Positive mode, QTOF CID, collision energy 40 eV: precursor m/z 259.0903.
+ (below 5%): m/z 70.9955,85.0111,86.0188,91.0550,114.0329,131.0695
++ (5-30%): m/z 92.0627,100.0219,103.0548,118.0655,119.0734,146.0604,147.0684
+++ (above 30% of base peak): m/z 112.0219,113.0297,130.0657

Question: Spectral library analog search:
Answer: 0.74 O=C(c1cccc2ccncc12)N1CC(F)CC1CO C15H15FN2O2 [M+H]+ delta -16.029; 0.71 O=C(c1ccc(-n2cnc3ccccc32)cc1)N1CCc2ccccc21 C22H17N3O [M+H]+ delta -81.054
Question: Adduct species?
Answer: [M+H]+
Question: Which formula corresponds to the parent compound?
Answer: C14H14N2OS
Question: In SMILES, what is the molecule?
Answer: Cc1ncsc1CNC(=O)C1Cc2ccccc21
Question: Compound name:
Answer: N-[(4-methyl-1,3-thiazol-5-yl)methyl]bicyclo[4.2.0]octa-1,3,5-triene-7-carboxamide
